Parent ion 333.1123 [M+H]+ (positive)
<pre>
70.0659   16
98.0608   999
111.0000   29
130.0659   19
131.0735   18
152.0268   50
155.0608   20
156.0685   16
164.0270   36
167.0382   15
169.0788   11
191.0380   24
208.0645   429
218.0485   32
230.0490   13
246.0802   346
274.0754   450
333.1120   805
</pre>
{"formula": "C16H17ClN4O2", "fragments": "274.0754 C14H13ClN3O+; 246.0802 C13H13ClN3+; 218.0485 C11H9ClN3+; 208.0645 C10H11ClN3+; 98.0608 C5H8NO+", "smiles": "Cc1cc(NC(=O)C2CCC(=O)N2C)nn1-c1cccc(Cl)c1", "name": "N-[1-(3-chlorophenyl)-5-methyl-1H-pyrazol-3-yl]-1-methyl-5-oxopyrrolidine-2-carboxamide", "instrument": "Bruker timsTOF Pro 2", "collision_energy": "20/40/60 eV combined", "ccs": "185.5"}
